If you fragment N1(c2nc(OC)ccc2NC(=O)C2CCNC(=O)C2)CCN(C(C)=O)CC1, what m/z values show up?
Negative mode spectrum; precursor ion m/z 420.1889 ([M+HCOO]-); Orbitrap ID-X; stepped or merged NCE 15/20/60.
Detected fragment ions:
374.183 100 C18H24N5O4-
219.088 24
261.099 15 C12H13N4O3-
148.051 12 C7H6N3O-
134.035 9 C6H4N3O-
162.067 8 C8H8N3O-
58.029 7 C2H4NO-
176.046 6 C8H6N3O2-
160.051 5 C8H6N3O-
150.030 4
138.067 3 C6H8N3O-
177.078 3
41.998 2 CNO-
